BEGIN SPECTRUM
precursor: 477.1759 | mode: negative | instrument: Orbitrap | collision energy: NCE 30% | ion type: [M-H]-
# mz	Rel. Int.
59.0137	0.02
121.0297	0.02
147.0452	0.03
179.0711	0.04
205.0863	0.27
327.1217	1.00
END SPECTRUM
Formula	C24H30O10
Smiles	O=C(CCc1ccc(O)c(O)c1)CC(CCc1ccc(O)c(O)c1)OC1OCC(O)C(O)C1O
Name	Oregonin
Main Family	Betulaceae
